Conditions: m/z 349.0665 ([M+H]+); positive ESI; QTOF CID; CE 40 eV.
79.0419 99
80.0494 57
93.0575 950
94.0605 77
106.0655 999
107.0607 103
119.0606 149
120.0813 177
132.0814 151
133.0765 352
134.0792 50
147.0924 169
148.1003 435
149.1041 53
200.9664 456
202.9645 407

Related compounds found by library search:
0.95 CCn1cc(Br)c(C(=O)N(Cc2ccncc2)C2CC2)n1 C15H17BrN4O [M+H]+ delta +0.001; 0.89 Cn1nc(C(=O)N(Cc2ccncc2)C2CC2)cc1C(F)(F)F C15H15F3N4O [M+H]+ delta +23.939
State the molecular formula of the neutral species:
C15H17BrN4O
Groups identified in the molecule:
amide; pyridine; pyrazole; aryl bromide
Any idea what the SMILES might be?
n1ccc(CN(C(=O)c2nn(C)c(C)c2Br)C2CC2)cc1
